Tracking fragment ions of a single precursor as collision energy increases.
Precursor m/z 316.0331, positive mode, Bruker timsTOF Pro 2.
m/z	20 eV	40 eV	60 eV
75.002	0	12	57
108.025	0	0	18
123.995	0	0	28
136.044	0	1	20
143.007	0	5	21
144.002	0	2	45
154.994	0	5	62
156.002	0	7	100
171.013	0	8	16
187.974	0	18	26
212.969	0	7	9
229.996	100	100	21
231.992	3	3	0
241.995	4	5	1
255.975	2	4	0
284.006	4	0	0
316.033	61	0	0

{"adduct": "[M+H]+", "fragments": "229.996 C8H6ClFN3S+", "formula": "C12H11ClFN3O2S", "smiles": "COCCC(=O)Nc1nnc(-c2c(F)cccc2Cl)s1"}
